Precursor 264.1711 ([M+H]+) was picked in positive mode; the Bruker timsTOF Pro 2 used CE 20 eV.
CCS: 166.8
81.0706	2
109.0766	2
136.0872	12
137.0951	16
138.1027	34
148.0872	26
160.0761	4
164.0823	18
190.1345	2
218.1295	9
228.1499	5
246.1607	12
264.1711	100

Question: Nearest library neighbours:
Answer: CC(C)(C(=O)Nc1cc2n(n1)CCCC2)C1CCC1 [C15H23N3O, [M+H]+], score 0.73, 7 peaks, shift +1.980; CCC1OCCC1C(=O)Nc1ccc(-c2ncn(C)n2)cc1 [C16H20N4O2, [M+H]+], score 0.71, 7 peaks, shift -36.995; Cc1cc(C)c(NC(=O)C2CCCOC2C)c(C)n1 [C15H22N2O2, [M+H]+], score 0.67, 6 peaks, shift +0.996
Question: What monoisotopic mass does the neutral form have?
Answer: 263.1634
Question: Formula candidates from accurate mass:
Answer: C14H21N3O2 (+1.7 ppm), C12H26NO3P (-4.6 ppm), C9H22ClN7 (+4.9 ppm); 7 CHNOPSFCl formulas within 10 ppm
Question: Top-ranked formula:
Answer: C14H21N3O2
Question: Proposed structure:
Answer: n1c(C)cc(CNC(=O)C(C)(O)C2CCC2)nc1C
